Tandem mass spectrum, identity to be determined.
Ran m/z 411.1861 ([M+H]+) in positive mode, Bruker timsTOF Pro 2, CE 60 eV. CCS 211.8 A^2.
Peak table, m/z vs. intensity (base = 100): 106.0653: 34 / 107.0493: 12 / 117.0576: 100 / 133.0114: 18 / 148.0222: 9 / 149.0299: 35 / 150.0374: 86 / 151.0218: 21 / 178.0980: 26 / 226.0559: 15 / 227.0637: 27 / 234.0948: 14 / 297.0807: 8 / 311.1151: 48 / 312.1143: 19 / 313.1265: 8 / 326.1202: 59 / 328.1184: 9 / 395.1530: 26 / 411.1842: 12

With [M+H]+ as the ion type, we get M = 411.1861 - 1.0073 = 410.1788.
The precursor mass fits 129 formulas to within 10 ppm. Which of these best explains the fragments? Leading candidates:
C20H31N2O3PS -1.2 ppm, 77%
C13H28FN8O2PS +2.6 ppm, 78%
C22H26N4O2S +2.9 ppm, 87%
Preferred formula C22H26N4O2S -- +2.9 ppm, RDBE 12, strongest fragment support.
Fragment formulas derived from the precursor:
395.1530 C21H23N4O2S+, loss of CH4
297.0807 C15H13N4OS+, loss of C7H14O
227.0637 C13H11N2S+, loss of C9H16N2O2
226.0559 C13H10N2S+, loss of C9H17N2O2
The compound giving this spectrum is N-{4-[2-(5,6-diethyl-3-oxo-2,3-dihydropyridazin-4-yl)-1,3-thiazol-4-yl]phenyl}-2,2-dimethylpropanamide, C22H26N4O2S, SMILES CCc1n[nH]c(=O)c(-c2nc(-c3ccc(NC(=O)C(C)(C)C)cc3)cs2)c1CC.
